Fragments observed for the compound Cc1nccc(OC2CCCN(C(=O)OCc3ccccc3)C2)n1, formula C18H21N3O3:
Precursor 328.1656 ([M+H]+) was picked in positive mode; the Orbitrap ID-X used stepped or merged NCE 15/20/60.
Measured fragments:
ions <- data.frame(mz_values = c(91.0540, 111.0552, 174.1279, 201.1026, 218.1179, 328.1661),
  intensity_values = c(100, 4, 34, 7, 40, 3),
  assignment = c("C7H7+", "C5H7N2O+", "C12H16N+", NA, "C13H16NO2+", "C18H22N3O3+"))
